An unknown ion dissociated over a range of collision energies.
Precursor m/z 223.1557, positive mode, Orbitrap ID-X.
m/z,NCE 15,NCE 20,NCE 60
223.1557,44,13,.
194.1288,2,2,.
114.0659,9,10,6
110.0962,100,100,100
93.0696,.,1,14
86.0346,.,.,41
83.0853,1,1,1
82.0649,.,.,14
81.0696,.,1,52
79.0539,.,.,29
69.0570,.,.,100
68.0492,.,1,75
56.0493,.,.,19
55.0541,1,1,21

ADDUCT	[M+H]+
FRAGMENTS	114.0659 C4H8N3O+; 110.0962 C7H12N+; 93.0696 C7H9+; 86.0346 C2H4N3O+; 82.0649 C5H8N+; 81.0696 C6H9+; 79.0539 C6H7+; 69.0570 C4H7N+
FORMULA	C11H18N4O
SMILES	CCn1c(C2NCCC2C2CC2)n[nH]c1=O
